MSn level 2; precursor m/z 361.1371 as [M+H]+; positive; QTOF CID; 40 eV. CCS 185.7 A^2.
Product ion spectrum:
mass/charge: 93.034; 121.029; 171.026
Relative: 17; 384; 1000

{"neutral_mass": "360.1285", "candidate_formulas": "C19H18F2N2O3 (+3.5 ppm), C23H21O2P (+5.3 ppm), C11H26Cl2N6OS (+9.0 ppm); 96 CHNOPSFCl formulas within 10 ppm", "formula": "C19H18F2N2O3", "groups": "amide, lactam, benzene ring", "smiles": "CN(C(=O)c1ccc(OC(F)F)cc1)C1CCN(c2ccccc2)C1=O"}
